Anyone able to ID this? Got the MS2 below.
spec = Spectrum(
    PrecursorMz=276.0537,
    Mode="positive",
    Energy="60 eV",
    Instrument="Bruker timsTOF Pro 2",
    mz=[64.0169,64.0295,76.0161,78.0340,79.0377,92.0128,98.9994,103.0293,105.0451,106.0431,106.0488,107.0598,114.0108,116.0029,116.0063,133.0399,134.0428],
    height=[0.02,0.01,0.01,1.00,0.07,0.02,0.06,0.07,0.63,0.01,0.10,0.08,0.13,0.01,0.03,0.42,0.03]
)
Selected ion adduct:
[M+H]+
Chemical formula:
C13H10ClN3O2
Annotation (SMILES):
Cn1cc(C#N)cc1C(=O)Nc1ccc(Cl)cc1O
